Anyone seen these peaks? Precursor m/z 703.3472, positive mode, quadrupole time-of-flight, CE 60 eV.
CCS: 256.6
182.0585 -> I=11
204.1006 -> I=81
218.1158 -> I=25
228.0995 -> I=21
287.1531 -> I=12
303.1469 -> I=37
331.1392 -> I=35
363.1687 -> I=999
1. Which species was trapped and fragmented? [2M+Na]+
2. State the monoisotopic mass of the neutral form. 340.1787
3. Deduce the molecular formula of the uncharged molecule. C20H24N2O3
4. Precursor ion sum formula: C40H48N4NaO6+
5. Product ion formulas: 363.1687 C20H24N2NaO3+, 303.1469 C18H20N2NaO+, 204.1006 C10H15NNaO2+
6. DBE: 10
7. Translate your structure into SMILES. COC(=O)C1CC2CCCCC2N1Cc1cc(-c2ccccc2)no1
